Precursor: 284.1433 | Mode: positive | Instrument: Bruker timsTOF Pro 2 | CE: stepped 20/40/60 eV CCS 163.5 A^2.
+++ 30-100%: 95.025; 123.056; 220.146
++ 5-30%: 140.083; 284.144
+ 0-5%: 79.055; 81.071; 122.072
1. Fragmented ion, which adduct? [M+H]+
2. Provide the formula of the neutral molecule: C13H21N3O2S
3. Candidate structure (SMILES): CCn1ccc(C(=O)NC2CCCC(S(C)=O)C2)n1
4. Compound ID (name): 1-ethyl-N-(3-methanesulfinylcyclohexyl)-1H-pyrazole-3-carboxamide
